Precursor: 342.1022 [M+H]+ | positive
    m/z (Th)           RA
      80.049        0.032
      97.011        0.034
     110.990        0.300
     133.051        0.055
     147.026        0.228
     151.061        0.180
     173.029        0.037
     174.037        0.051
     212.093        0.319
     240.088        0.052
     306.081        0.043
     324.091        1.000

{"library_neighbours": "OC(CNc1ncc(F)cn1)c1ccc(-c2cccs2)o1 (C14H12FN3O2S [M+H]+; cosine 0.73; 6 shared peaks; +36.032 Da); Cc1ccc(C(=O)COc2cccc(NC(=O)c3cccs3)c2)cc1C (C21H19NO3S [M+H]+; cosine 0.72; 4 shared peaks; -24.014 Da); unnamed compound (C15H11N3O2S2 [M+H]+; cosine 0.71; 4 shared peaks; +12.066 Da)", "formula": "C16H15N5O2S", "neutral_losses": "H2O (water) to 324.091; H4O2 (two waters) to 306.081", "smiles": "Cn1cnc2c(NCC(O)c3ccc(-c4cccs4)o3)ncnc21", "instrument": "Orbitrap ID-X, MSn scans merged into one pseudo-MS2", "collision_energy": "stepped or merged NCE 15/20/40/60"}
